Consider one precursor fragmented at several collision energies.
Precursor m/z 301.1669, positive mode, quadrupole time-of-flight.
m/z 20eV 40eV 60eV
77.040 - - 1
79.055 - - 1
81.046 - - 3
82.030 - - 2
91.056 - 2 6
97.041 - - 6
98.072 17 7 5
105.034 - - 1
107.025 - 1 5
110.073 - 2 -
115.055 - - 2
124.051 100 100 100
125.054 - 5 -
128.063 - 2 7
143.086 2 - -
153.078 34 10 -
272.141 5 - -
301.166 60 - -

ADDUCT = [M+H]+
FRAGMENTS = 153.078 C6H9N4O+, 124.051 C5H6N3O+, 98.072 C4H8N3+
FORMULA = C16H20N4O2
SMILES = Cn1ncc(C(=O)NCC2CCOC2c2ccccc2)c1N
NAME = 5-amino-1-methyl-N-{[(2R,3S)-2-phenyloxolan-3-yl]methyl}-1H-pyrazole-4-carboxamide
